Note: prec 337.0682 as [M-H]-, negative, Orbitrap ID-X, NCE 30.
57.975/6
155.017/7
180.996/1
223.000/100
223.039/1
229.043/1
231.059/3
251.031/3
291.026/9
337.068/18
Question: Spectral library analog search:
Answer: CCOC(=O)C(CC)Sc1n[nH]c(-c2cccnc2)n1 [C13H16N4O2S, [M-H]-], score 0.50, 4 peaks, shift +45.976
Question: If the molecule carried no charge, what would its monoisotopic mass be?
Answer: 338.0759
Question: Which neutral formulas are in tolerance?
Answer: C15H18N2O3S2 (-1.2 ppm), C13H18ClF2N2O2P (-2.3 ppm), C15H13ClF2N4O (+2.6 ppm); 53 CHNOPSFCl formulas within 5 ppm
Question: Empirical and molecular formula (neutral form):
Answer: C15H18N2O3S2
Question: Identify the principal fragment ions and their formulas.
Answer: 291.026 C13H11N2O2S2-; 251.031 C11H11N2OS2-; 223.000 C9H7N2OS2-
Question: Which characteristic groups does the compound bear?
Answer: ester, thioether, thiophene, pyrimidine
Question: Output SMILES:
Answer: O(CC)C(=O)CCCSc1nc2sc3c(c2c(=O)[nH]1)CCC3
